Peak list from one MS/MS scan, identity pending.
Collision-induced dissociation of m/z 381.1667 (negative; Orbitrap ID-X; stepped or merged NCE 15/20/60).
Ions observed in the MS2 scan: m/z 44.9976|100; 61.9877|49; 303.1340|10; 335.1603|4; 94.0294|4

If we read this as [M+HCOO]-, the neutral should be 381.1667 - 44.9982 = 336.1685 Da.
formula_candidates=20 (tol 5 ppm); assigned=C17H24N2O5; error=-0.1 ppm; rdbe=7
Main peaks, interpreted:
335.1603 C17H23N2O5-, loss of formic acid from the adduct (CH2O2)
303.1340 C16H19N2O4-, loss of C2H6O3
94.0294 C5H4NO-, loss of C13H21NO6
44.9976 CHO2-, loss of C17H24N2O5
Fragments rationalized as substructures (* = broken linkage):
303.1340 *C(=O)CCCNC(=O)c1ccc(OCC2CCOCC2)nc1
94.0294 *Oc1ccc(*)cn1
The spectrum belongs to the C17H24N2O5 compound COC(=O)CCCNC(=O)c1ccc(OCC2CCOCC2)nc1.
